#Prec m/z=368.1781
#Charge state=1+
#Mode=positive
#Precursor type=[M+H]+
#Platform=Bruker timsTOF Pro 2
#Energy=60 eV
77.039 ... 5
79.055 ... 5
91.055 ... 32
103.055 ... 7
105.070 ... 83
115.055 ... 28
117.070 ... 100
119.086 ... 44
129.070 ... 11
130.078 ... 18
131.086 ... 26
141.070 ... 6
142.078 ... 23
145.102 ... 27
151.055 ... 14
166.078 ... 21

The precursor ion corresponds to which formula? C21H23FN3O2+. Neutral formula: C21H22FN3O2. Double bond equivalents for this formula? 12. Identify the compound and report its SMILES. Cc1ccc(C2(C(=O)Nc3nc4cc(F)ccc4n3C)CCOCC2)cc1.
